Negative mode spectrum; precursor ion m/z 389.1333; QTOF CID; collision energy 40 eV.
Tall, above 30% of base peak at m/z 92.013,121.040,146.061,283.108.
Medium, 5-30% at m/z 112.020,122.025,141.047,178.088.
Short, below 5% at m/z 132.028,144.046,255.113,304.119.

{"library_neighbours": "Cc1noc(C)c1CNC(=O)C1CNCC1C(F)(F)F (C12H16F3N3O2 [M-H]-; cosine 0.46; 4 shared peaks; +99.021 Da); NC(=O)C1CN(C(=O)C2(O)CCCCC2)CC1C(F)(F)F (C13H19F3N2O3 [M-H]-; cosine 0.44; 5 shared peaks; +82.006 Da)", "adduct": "[M+HCOO]-", "formula": "C16H19F3N2O3", "smiles": "COc1ccccc1CCC(=O)N1CC(C(N)=O)C(C(F)(F)F)C1"}
